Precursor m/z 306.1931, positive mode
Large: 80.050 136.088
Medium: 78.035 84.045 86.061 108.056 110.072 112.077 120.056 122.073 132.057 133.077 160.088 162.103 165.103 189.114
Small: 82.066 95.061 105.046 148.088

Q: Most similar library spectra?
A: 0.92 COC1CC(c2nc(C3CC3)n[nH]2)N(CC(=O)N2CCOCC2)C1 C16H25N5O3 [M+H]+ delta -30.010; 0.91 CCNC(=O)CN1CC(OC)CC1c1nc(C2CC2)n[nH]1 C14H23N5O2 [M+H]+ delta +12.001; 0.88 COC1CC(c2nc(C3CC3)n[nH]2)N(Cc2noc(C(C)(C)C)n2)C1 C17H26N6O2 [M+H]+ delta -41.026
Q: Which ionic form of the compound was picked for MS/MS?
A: [M+H]+
Q: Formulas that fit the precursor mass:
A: C15H23N5O2 (+2.1 ppm), C10H24ClN9 (+4.9 ppm), C10H23F4N5O (+6.4 ppm), C14H27NO6 (+6.5 ppm), C12H27N5O2S (-8.9 ppm); 10 CHNOPSFCl formulas within 10 ppm
Q: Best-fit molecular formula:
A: C15H23N5O2
Q: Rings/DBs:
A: 7
Q: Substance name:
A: 1-(azetidin-1-yl)-2-[(2S,4R)-2-(3-cyclopropyl-1H-1,2,4-triazol-5-yl)-4-methoxypyrrolidin-1-yl]ethan-1-one
Q: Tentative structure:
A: COC1CC(c2nc(C3CC3)n[nH]2)N(CC(=O)N2CCC2)C1
Q: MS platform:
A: Bruker timsTOF Pro 2
Q: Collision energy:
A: 60 eV
Q: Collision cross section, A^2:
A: 175.4
